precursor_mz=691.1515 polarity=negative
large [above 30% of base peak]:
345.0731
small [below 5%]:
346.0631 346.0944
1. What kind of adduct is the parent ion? [2M-H]-
2. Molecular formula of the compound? C14H16F2N2O4S
3. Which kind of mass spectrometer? Bruker timsTOF Pro 2
4. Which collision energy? 40 eV
5. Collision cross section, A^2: 260.1
